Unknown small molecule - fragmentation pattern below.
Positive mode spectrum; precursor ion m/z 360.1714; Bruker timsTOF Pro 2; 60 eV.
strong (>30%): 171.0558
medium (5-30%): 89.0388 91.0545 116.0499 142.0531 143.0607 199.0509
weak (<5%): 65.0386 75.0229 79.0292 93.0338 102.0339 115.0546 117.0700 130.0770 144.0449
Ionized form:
[M+H]+
What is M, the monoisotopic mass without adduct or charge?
359.1634
What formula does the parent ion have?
C22H22N3O2+
Major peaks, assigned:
199.0509 C11H7N2O2+; 171.0558 C10H7N2O+; 143.0607 C9H7N2+; 142.0531 C9H6N2+; 116.0499 C8H6N+; 93.0338 C6H5O+; 91.0545 C7H7+; 89.0388 C7H5+
Fingerprint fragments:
91.0545 = benzyl/tropylium
Identify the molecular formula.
C22H21N3O2
Substructures:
amide, benzene ring, pyrrolidine
Predicted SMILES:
O=C(c1cccc(Oc2cnccn2)c1)N1CCCC1Cc1ccccc1
Common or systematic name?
2-[3-(2-benzylpyrrolidine-1-carbonyl)phenoxy]pyrazine
